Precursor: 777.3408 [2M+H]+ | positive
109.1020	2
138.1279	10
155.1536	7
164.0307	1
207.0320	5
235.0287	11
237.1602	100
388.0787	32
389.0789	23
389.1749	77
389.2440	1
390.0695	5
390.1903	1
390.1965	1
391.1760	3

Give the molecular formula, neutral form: C20H25ClN4O2. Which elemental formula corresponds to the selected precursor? C40H51Cl2N8O4+. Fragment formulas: 207.0320 C10H8ClN2O+; 155.1536 C9H19N2+; 138.1279 C9H16N+. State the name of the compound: 3-[3-(4-chlorophenyl)-1,2,4-oxadiazol-5-yl]-1-{3,9-diazaspiro[5.5]undecan-3-yl}propan-1-one. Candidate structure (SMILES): O=C(CCc1nc(-c2ccc(Cl)cc2)no1)N1CCC2(CCNCC2)CC1. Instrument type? Bruker timsTOF Pro 2. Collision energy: 60 eV. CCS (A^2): 270.9.
